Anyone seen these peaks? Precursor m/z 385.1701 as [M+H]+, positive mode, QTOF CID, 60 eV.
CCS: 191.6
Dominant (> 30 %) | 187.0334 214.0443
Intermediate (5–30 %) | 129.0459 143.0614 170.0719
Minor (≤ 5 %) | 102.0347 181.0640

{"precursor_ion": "C20H25N4O2S+", "fragments": "214.0443 C11H8N3S+; 170.0719 C10H8N3+; 143.0614 C9H7N2+; 129.0459 C8H5N2+", "formula": "C20H24N4O2S", "groups": "amide, benzene ring, imidazole, thiazole", "smiles": "CN(CCC1CCOCC1)C(=O)Cn1c(-c2cscn2)nc2ccccc21"}
